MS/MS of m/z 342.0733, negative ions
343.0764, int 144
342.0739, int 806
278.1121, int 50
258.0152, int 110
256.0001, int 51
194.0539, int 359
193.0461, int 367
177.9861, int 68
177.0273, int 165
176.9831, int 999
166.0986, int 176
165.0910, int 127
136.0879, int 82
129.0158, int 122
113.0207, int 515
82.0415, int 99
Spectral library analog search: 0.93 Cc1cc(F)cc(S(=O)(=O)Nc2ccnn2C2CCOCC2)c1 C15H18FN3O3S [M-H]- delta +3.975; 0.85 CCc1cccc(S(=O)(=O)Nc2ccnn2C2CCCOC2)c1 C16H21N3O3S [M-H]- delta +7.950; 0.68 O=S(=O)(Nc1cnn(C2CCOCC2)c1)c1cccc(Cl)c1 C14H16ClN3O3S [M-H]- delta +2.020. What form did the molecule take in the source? [M-H]-. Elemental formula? C14H15F2N3O3S. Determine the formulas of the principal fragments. 176.9831 C6H3F2O2S-; 166.0986 C8H12N3O-; 113.0207 C6H3F2-. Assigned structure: O=S(=O)(Nc1ccnn1C1CCCOC1)c1cc(F)cc(F)c1. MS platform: Bruker timsTOF Pro 2. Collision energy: 40 eV. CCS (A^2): 171.8.
